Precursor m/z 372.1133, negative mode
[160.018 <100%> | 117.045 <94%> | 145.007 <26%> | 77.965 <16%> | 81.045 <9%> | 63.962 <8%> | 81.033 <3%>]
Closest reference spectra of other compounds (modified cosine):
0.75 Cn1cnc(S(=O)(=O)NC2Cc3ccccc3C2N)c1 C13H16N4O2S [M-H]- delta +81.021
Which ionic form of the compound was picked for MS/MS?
[M-H]-
Neutral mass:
373.1209
Possible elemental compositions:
C17H19N5O3S (-0.8 ppm), C17H25ClNO4P (-1.1 ppm), C14H17F2N5O5 (+2.1 ppm); 46 CHNOPSFCl formulas within 5 ppm
So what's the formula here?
C17H19N5O3S
Elucidated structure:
Cn1cnc(S(=O)(=O)N2CCC(C(=O)Nc3cccc(C#N)c3)CC2)c1
MS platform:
Orbitrap ID-X
Which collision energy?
NCE 60%
